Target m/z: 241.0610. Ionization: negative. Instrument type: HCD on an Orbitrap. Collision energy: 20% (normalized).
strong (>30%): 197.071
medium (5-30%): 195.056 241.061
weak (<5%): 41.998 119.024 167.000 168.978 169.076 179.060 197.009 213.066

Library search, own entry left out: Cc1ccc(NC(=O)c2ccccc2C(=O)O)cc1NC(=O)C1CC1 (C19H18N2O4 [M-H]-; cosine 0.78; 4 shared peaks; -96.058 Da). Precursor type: [M-H]-. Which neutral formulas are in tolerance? C8H10F4N2O2 (+1.8 ppm), C8H19ClN2S2 (+1.9 ppm), C11H12F2N2S (-2.7 ppm), C13H10N2O3 (-3.6 ppm), C13H13ClF2 (+3.7 ppm); 11 CHNOPSFCl formulas within 5 ppm. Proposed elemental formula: C13H10N2O3. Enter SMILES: O=C(Nc1cnccc1C(=O)O)c1ccccc1.
